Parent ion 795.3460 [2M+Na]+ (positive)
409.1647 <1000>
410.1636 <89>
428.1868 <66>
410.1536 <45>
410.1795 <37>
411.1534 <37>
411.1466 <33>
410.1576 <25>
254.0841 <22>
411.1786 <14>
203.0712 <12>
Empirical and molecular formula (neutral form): C20H26N4O2S. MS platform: Bruker timsTOF Pro 2. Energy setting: 20 eV. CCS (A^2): 275.3.
